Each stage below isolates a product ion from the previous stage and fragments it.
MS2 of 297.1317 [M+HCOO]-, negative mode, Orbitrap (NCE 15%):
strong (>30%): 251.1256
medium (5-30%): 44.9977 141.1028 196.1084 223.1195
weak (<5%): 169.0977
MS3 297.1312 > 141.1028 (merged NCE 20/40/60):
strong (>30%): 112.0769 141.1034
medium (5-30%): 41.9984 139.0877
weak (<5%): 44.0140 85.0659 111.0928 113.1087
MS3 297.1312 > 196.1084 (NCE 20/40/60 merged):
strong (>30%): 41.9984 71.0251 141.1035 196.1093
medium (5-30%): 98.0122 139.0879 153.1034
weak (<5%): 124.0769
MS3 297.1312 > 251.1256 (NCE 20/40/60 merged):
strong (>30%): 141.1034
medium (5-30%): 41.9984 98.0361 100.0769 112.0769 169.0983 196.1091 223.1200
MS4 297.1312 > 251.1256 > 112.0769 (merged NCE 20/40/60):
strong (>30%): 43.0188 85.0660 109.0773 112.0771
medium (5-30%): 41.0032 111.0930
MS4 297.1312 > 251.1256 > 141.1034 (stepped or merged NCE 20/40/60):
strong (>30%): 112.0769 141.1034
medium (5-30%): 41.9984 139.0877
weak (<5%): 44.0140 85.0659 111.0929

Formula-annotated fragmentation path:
C11H17N6O4- -(C4H4N4O3)-> C7H13N2O-
C11H17N6O4- -(CH2O2)-> C10H15N6O2- -(C4H5N5O)-> C6H10NO-
C11H17N6O4- -(CH2O2)-> C10H15N6O2- -(C3H2N4O)-> C7H13N2O-
FORMULA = C10H16N6O2
SMILES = CC(C)C1C(=O)NCCN1C(=O)Cn1cnnn1
